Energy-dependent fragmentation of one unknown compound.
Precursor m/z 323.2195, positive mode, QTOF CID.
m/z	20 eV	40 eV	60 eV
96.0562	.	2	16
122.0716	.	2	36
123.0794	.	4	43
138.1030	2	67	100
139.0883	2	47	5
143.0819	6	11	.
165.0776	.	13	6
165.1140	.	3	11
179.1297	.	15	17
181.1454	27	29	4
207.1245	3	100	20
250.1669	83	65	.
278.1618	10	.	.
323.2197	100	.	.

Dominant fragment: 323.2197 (C15H27N6O2+) at low energy, 138.1030 (C7H12N3+) at high energy.
adduct	[M+H]+
formula	C15H26N6O2
smiles	CC(NC(=O)N1CCn2c(C(C)C)nnc2C1C)C(=O)N(C)C
